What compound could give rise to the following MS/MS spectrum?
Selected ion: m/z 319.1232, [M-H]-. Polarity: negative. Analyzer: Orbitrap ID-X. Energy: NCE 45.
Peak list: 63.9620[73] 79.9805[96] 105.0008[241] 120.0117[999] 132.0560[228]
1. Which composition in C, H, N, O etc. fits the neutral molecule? C15H20N4O2S
2. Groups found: nitrile, sulfonamide, pyridine, piperidine
3. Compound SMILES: Cc1ccc(C#N)c(N2CCCC(NS(=O)(=O)C3CC3)C2)n1
